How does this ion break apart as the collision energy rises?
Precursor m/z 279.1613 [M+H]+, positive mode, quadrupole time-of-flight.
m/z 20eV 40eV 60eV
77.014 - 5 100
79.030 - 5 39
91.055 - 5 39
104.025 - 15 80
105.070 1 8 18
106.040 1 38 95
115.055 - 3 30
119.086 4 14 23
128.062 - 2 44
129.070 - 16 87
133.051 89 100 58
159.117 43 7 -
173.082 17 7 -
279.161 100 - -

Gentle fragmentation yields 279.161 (C17H19N4+) as the main ion, while stronger fragmentation makes 77.014 (C4HN2+) the main ion.
Assigned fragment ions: 173.082 C9H9N4+; 159.117 C12H15+; 133.051 C6H5N4+; 129.070 C10H9+; 128.062 C10H8+; 119.086 C9H11+; 115.055 C9H7+; 106.040 C5H4N3+
What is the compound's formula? C17H18N4
Which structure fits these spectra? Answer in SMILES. Cc1ccc(C2CCN(c3cnc(C#N)cn3)C2)c(C)c1
